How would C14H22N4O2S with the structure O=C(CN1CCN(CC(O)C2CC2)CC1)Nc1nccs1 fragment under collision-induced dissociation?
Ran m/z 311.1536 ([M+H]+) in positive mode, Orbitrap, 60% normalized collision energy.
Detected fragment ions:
- MID: 165.1388,82.0650,111.0916,56.0494,126.0913,122.0964,108.0807
- HIGH: 98.0837,97.0759,70.0650,58.0650,183.1493
